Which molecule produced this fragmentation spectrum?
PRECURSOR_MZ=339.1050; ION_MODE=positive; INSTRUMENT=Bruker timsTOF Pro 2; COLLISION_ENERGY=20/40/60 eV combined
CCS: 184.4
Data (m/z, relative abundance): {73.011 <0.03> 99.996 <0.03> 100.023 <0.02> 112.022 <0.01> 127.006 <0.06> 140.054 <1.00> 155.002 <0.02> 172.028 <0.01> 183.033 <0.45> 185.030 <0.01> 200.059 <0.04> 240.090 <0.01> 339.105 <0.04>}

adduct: [M+H]+
formula: C15H19ClN4OS
groups: amide; aniline nitrogen; pyridine; thiazole; aryl chloride
smiles: CCNc1ncc(C(=O)NC(C)(C)c2ncc(C)s2)cc1Cl
